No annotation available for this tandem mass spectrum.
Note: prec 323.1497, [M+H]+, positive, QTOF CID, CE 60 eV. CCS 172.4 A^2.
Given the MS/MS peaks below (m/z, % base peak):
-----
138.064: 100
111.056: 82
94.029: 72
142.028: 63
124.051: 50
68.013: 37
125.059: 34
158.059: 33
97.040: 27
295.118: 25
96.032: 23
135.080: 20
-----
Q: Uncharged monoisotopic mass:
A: 322.1417
Q: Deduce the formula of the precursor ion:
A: C13H19F4N4O+
Q: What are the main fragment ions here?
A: 295.118 C11H15F4N4O+, 158.059 C5H8F4N+, 142.028 C4H4F4N+, 124.051 C5H6N3O+, 111.056 C5H7N2O+, 97.040 C4H5N2O+, 96.032 C4H4N2O+, 94.029 C5H4NO+
Q: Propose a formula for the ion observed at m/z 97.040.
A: C4H5N2O+
Q: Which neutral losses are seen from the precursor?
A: C2H4 (ethylene) to 295.118
Q: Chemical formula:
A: C13H18F4N4O
Q: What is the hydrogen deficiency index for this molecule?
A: 5
Q: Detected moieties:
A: tertiary amine, piperazine, pyrimidine
Q: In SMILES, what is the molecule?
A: CCOc1cc(N2CCN(CC(F)(F)C(F)F)CC2)ncn1
Q: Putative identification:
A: 4-ethoxy-6-[4-(2,2,3,3-tetrafluoropropyl)piperazin-1-yl]pyrimidine
